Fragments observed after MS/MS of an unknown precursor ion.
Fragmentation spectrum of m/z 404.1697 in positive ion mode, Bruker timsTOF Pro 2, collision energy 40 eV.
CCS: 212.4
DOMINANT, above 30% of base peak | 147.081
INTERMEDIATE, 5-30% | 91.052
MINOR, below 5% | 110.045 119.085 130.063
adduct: [M+Na]+
formula: C20H23N5O3
smiles: CCCc1ccc(C(=O)N2CCOCC2c2noc(-c3cnn(C)c3)n2)cc1
name: 3-[5-(1-methyl-1H-pyrazol-4-yl)-1,2,4-oxadiazol-3-yl]-4-(4-propylbenzoyl)morpholine
